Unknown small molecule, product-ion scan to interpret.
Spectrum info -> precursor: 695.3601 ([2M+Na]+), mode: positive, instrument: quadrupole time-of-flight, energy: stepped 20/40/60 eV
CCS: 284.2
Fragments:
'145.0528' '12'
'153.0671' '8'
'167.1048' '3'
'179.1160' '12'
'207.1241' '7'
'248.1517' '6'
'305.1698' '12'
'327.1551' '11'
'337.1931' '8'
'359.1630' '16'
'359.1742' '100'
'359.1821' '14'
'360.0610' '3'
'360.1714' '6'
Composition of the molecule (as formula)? C18H25FN2O3
Identified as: 2-(4-fluorophenoxy)-2-methyl-1-{3-[(oxan-4-yl)amino]azetidin-1-yl}propan-1-one
Write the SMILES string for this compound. CC(C)(Oc1ccc(F)cc1)C(=O)N1CC(NC2CCOCC2)C1
